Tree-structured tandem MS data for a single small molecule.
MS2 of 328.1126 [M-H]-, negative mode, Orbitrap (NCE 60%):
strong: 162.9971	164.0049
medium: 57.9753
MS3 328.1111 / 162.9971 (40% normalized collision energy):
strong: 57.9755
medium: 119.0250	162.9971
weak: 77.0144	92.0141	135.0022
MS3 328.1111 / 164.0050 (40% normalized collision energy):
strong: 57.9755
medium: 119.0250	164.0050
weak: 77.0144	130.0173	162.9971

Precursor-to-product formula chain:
C17H18N3O2S-, minus C10H15NO gives C7H3N2OS-
C17H18N3O2S-, minus C10H14NO gives C7H4N2OS-
Q: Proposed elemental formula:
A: C17H19N3O2S
Q: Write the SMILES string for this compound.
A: COc1c(C)cnc(CSc2nc3ccc(OC)cc3[nH]2)c1C
Q: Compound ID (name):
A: Ufiprazole
